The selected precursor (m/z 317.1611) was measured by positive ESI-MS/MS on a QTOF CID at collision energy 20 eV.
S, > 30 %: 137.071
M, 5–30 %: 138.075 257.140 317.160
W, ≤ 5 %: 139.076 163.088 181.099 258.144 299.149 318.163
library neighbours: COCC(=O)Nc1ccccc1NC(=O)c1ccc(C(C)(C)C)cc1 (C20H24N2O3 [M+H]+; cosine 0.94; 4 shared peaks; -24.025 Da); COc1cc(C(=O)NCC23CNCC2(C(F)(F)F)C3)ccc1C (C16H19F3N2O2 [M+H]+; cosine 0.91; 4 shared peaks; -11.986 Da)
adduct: [M+H]+
candidate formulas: C16H20N4O3 (+0.9 ppm), C13H27ClF2N2S (-4.2 ppm), C15H24O7 (+5.1 ppm); 37 CHNOPSFCl formulas within 10 ppm
formula: C16H20N4O3
smiles: CCCc1cc(C(=O)Nc2ccc(NC(=O)COC)cc2)[nH]n1
name: N-[4-(2-methoxyacetamido)phenyl]-3-propyl-1H-pyrazole-5-carboxamide
